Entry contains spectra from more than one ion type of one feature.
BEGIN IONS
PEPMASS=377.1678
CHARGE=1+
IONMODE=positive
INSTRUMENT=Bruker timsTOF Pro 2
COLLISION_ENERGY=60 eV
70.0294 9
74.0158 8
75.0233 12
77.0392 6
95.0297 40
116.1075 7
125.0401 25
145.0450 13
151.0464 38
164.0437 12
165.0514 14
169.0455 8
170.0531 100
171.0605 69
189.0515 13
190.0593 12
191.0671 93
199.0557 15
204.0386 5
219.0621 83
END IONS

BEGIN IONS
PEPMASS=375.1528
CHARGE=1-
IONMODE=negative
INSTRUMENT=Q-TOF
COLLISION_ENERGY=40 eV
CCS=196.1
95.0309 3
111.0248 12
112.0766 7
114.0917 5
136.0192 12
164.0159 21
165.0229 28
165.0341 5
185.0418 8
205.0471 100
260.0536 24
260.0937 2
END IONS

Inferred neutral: 376.1605 from 377.1678 as [M+H]+, 376.1601 from 375.1528 as [M-H]-
Formula: C20H22F2N2O3
Main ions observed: from the [M-H]- precursor, 260.0536 C14H8F2NO2-; 205.0471 C12H7F2O-; 165.0229 C8H4FNO2-; 164.0159 C8H3FNO2-; 111.0248 C6H4FO-
Structural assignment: N1(C(=O)NCc2ccc(Oc3ccccc3F)c(F)c2)CCOCC1CC
Name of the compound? 3-ethyl-N-{[3-fluoro-4-(2-fluorophenoxy)phenyl]methyl}morpholine-4-carboxamide
